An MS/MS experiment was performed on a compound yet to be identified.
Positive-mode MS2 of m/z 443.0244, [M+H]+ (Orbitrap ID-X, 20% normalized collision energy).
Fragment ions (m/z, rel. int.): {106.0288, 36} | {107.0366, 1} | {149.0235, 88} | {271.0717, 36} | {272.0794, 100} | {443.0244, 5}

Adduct [M+H]+ -> M = 443.0244 - 1.0073 = 442.0171 Da
Elemental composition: C20H15BrN2O5, +1.6 ppm, RDBE 14.
MS2 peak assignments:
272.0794 C14H12N2O4+, loss of C6H4BrO
271.0717 C14H11N2O4+, loss of C6H5BrO
149.0235 C8H5O3+, loss of C12H11BrN2O2
106.0288 C6H4NO+, loss of C14H12BrNO4
With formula C20H15BrN2O5, the structure that explains the spectrum is O=C(NN=Cc1ccc(COc2ccc(Br)cc2)o1)c1ccc2c(c1)OCO2.
